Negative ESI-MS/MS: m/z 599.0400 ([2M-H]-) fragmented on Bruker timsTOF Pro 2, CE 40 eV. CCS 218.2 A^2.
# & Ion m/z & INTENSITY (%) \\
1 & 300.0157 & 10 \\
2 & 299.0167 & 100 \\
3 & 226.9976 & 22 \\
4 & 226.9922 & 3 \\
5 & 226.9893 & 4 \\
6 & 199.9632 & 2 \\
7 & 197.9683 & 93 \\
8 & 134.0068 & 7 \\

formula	C11H12N2O4S2
precursor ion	C22H23N4O8S4-
smiles	CC(C(=O)O)N(C)S(=O)(=O)c1ccc2ncsc2c1
name	2-(N-methyl-1,3-benzothiazole-6-sulfonamido)propanoic acid
